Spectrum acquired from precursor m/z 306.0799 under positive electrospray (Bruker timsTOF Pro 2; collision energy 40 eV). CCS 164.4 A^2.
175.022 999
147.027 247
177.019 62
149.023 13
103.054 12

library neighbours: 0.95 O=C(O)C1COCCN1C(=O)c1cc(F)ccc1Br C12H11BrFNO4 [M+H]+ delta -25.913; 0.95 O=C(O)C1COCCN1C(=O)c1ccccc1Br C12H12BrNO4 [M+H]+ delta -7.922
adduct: [M+H]+
candidate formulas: C15H15NO4S (+1.5 ppm), C10H15F4NO3S (+5.7 ppm), C12H17Cl2N3O2 (+9.3 ppm); 53 CHNOPSFCl formulas within 10 ppm
formula: C15H15NO4S
smiles: Cc1c(C(=O)N2CCOC(C(=O)O)C2)sc2ccccc12
